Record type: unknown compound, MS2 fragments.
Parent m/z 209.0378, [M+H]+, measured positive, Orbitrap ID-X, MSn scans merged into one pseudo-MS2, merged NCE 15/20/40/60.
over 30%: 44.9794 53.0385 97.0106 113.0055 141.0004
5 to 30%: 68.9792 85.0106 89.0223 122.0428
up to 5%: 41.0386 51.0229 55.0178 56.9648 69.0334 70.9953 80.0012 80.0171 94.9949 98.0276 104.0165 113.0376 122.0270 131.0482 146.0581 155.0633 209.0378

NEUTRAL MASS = 208.0306
FORMULA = C9H8N2O2S
GROUPS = carboxylic acid, thiophene, pyrazole
SMILES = O=C(O)c1ccc(Cn2cccn2)s1
